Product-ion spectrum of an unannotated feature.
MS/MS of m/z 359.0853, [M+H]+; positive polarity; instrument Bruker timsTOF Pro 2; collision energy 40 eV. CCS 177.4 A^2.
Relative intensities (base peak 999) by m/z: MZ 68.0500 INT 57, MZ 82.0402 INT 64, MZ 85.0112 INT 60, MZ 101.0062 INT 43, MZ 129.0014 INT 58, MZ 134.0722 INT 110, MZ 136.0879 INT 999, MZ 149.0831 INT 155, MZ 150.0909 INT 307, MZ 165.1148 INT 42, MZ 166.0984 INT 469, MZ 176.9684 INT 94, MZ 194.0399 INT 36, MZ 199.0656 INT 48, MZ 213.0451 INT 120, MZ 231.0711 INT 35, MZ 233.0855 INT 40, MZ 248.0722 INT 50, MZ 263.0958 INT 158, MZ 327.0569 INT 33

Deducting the [M+H]+ adduct from the precursor gives 359.0853 - 1.0073 = 358.0780 Da.
Note: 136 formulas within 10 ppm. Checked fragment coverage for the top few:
C10H19FN4O5S2 -0.2 ppm, 100%
C12H16FN6O2PS +0.9 ppm, 100%
C11H23N2O5PS2 -1.6 ppm, 100%
C11H12F2N8O2S +2.3 ppm, 100%
C13H18N4O4S2 +3.0 ppm, 100%
Fragment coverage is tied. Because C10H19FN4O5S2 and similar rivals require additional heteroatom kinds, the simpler C13H18N4O4S2 is chosen (+3.0 ppm; RDBE 7).
Fragment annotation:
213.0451 C7H9N4O2S+, loss of C6H10O2S
176.9684 C5H5O3S2+, loss of C8H14N4O
166.0984 C8H12N3O+, loss of C5H7NO3S2
149.0831 C7H9N4+, loss of C6H10O4S2
136.0879 C7H10N3+, loss of C6H9NO4S2
134.0722 C7H8N3+, loss of C6H11NO4S2
85.0112 C4H5S+, loss of C9H14N4O4S
82.0402 C3H4N3+, loss of C10H15NO4S2
68.0500 C4H6N+, loss of C9H13N3O4S2
Annotation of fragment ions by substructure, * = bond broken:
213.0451 *Cc1nc2n(n1)CCCC2NS(*)(=O)=O
176.9684 *S(=O)(=O)c1sccc1OC
166.0984 *C1CCCn2nc(COC)nc21
149.0831 *Cc1nc2n(n1)CCCC2N*
Verdict: COCc1nc2n(n1)CCCC2NS(=O)(=O)c1sccc1OC (formula C13H18N4O4S2).
